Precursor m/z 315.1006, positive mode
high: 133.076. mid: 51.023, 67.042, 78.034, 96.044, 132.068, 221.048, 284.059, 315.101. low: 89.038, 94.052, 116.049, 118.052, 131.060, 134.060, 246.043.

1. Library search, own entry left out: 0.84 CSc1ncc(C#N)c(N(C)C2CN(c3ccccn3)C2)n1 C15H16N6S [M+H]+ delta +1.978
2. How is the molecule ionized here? [M+H]+
3. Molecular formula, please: C16H15ClN4O
4. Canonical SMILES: CN(c1nc2ccc(Cl)cc2o1)C1CN(c2ccccn2)C1
5. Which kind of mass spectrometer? Orbitrap ID-X, MSn scans merged into one pseudo-MS2
6. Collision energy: stepped or merged NCE 20/30/40/60
